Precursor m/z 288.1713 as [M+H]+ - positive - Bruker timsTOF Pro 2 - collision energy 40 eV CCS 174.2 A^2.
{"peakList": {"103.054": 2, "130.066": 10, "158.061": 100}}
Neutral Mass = 287.1634
Formula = C16H21N3O2
Smiles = Cc1[nH]c2ccccc2c1C(=O)NCC(=O)NC(C)(C)C
Name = N-tert-butyl-2-[(2-methyl-1H-indol-3-yl)formamido]acetamide
